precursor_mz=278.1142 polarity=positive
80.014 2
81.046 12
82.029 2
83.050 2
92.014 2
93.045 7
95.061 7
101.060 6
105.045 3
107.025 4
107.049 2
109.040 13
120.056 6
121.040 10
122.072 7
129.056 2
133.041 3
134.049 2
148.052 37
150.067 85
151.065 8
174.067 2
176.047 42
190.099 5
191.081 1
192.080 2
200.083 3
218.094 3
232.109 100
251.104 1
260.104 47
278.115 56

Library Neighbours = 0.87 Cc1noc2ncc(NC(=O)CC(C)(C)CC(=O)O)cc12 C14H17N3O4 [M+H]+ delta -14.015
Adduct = [M+H]+
Neutral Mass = 277.1063
Formula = C13H15N3O4
Fragments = 260.104 C13H14N3O3+, 232.109 C12H14N3O2+, 176.047 C8H6N3O2+, 150.067 C7H8N3O+, 148.052 C7H6N3O+
Rdbe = 8
Smiles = Cc1noc2ncc(NC(=O)CC(C)CC(=O)O)cc12
Name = 3-methyl-4-({3-methyl-[1,2]oxazolo[5,4-b]pyridin-5-yl}carbamoyl)butanoic acid
Instrument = Bruker timsTOF Pro 2
Collision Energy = stepped 20/40/60 eV
Ccs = 164.8
